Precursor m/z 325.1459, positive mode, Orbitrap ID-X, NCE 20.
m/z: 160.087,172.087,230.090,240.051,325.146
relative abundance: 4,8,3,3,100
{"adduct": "[M+H]+", "neutral_mass": "324.1386", "formula": "C18H17FN4O", "fragments": "172.087 C10H10N3+; 160.087 C9H10N3+", "groups": "amide, benzene ring, pyridine, pyrazole, aryl fluoride", "smiles": "Cn1nc(-c2ccccn2)cc1CNC(=O)Cc1ccc(F)cc1"}
